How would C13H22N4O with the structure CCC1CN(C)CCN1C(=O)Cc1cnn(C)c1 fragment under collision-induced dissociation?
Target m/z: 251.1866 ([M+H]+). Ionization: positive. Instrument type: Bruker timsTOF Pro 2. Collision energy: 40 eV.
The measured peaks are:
# Abundant [> 30 %]
95.0607 [C5H7N2+] 129.1390 [C7H17N2+]
# Less abundant [5–30 %]
86.0962 [C5H12N+] 98.0847 [C5H10N2+] 98.0967 [C6H12N+] 112.1124 [C7H14N+] 127.1235 [C7H15N2+]
# Low abundance [≤ 5 %]
123.0560 [C6H7N2O+] 180.1127 [C9H14N3O+]
Collision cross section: 153.5
